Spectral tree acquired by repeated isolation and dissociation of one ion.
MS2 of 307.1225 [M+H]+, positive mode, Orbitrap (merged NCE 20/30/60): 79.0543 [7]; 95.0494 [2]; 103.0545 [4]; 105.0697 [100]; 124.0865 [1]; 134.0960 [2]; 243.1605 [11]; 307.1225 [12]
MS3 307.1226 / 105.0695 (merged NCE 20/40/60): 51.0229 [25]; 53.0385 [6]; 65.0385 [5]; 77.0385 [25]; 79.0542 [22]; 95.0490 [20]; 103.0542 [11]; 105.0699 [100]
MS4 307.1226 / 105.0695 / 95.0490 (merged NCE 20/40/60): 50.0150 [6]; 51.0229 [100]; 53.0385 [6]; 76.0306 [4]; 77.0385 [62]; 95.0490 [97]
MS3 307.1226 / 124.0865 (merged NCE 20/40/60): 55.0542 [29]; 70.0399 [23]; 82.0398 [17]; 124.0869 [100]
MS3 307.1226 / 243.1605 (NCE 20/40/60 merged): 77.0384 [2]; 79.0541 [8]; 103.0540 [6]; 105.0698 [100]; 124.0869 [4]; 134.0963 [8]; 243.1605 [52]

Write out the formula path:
C14H19N4O2S+, minus C6H10N4O2S gives C8H9+
C14H19N4O2S+, minus C8H9NO2S gives C6H10N3+
FORMULA: C14H18N4O2S
SMILES: Cc1cccc(CS(=O)(=O)N2CC(Cn3ccnn3)C2)c1
